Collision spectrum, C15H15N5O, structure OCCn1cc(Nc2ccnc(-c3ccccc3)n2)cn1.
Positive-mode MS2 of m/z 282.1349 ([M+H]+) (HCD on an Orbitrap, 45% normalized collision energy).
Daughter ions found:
104.0493 / 0.45, 108.0555 / 0.20 (C5H6N3+), 135.0664 / 0.60, 152.0817 / 0.12, 155.0602 / 0.11 (C10H7N2+),
172.0869 / 0.22 (C10H10N3+), 179.0927 / 1.00, 184.0869 / 0.44, 211.0979 / 0.24, 238.1087 / 0.47 (C13H12N5+),
250.1086 / 0.10 (C14H12N5+), 282.1350 / 0.82 (C15H16N5O+)
